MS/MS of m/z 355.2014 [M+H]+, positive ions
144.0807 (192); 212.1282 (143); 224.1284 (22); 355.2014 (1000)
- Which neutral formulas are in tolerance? C19H28F2N2S (0.0 ppm), C21H26N2O3 (-0.6 ppm), C16H29F3N2OS (-3.2 ppm); 19 CHNOPSFCl formulas within 5 ppm
- Molecular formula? C21H26N2O3
- From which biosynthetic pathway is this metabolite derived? Alkaloids > Tryptophan alkaloids
- Structure, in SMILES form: COC(=O)C1C(O)CCC2CN3CCc4c([nH]c5ccccc45)C3CC21
- Organism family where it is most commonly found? Apocynaceae
- MS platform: Orbitrap ID-X
- Which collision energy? NCE 20%
